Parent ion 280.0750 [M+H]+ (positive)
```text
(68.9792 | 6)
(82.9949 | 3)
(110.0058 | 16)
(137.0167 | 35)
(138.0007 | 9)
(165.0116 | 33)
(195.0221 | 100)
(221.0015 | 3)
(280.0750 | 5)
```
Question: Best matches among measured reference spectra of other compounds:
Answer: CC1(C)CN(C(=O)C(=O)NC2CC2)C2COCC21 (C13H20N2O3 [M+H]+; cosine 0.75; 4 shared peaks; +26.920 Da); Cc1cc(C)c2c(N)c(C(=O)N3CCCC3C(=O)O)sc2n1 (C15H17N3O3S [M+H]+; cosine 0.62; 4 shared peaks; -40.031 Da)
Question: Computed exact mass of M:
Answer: 279.0678
Question: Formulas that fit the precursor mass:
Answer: C12H13N3O3S (-0.1 ppm), C11H15ClFNO4 (+1.3 ppm), C13H6FN7 (+3.1 ppm), C12H11ClFN5 (-3.5 ppm); 21 CHNOPSFCl formulas within 5 ppm
Question: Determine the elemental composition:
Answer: C12H13N3O3S
Question: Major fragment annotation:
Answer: 221.0015 C9H5N2O3S+, 195.0221 C8H7N2O2S+, 165.0116 C7H5N2OS+, 138.0007 C6H4NOS+, 137.0167 C6H5N2S+
Question: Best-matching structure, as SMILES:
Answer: c12cc3nc(NC(=O)NC(C)C)sc3cc1OCO2
Question: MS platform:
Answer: Orbitrap ID-X, MSn scans merged into one pseudo-MS2
Question: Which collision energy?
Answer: NCE 20/30/40/60 merged
